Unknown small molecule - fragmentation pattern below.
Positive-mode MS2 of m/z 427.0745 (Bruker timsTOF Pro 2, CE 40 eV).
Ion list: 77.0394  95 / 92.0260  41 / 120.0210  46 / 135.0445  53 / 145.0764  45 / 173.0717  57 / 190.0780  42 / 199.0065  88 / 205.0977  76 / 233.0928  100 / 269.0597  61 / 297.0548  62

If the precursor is [M+H]+, then M = 427.0745 - 1.0073 = 426.0672 Da.
Mass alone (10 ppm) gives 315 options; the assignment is C16H18N4O6S2, error +1.0 ppm, RDBE 10.
MS2 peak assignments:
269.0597 C11H13N2O4S+, loss of C5H6N2O2S
199.0065 C8H7O4S+, loss of C8H12N4O2S
135.0445 C8H7O2+, loss of C8H12N4O4S2
77.0394 C6H5+, loss of C10H14N4O6S2; phenyl
Putative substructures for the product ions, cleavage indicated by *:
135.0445 *c1cc(*)c(OC)cc1OC
Confirmed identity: 1-{2,4-dimethoxy-5-[(3-methyl-1H-pyrazol-1-yl)sulfonyl]benzenesulfonyl}-3-methyl-1H-pyrazole, C16H18N4O6S2, c1(C)ccn(S(=O)(=O)c2cc(S(=O)(=O)n3ccc(C)n3)c(OC)cc2OC)n1
Heads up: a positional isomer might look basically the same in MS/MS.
